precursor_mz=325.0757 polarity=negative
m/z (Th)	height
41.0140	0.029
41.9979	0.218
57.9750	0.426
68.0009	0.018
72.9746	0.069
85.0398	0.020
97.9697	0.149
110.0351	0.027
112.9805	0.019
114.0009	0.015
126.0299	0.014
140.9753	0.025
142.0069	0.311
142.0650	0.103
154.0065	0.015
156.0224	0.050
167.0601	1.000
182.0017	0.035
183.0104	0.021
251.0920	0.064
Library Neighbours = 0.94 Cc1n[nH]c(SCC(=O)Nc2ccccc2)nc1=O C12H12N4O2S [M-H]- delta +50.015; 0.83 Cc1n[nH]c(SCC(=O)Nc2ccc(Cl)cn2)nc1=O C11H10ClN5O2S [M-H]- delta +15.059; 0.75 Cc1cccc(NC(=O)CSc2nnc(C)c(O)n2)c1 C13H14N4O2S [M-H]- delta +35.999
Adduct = [M-H]-
Formula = C16H14N4O2S
Precursor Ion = C16H13N4O2S-
Fragments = 182.0017 C6H4N3O2S-, 156.0224 C5H6N3OS-, 142.0069 C4H4N3OS-, 72.9746 C2HOS-, 57.9750 CNS-, 41.9979 CNO-
Diagnostic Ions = 41.9979 = cyanate
Smiles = Cc1n[nH]c(SCC(=O)Nc2ccc3ccccc3c2)nc1=O
Instrument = Orbitrap ID-X
Collision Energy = NCE 60
